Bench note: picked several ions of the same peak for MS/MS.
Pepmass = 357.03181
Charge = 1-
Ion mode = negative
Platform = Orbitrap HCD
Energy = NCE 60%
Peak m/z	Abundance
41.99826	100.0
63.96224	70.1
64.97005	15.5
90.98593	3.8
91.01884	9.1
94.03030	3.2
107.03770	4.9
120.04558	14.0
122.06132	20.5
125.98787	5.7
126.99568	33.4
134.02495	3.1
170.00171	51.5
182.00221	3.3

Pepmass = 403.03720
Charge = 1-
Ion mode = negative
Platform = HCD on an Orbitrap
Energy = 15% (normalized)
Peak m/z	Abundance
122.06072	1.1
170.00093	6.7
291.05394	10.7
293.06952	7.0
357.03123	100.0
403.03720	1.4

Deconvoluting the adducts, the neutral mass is 358.0391 from 357.03181 as [M-H]-; 358.0390 from 403.03720 as [M+HCOO]-.
Question: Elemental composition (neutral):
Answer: C14H15ClN2O5S
Question: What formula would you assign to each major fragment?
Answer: from the [M-H]- precursor, 170.00171 C7H5ClNO2-; 126.99568 C6H4ClO-; 122.06132 C7H8NO-; 63.96224 O2S-; 41.99826 CNO-
Question: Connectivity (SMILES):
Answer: NC(=O)C1CCS(=O)(=O)C12CN(C(=O)c1ccc(Cl)c(O)c1)C2
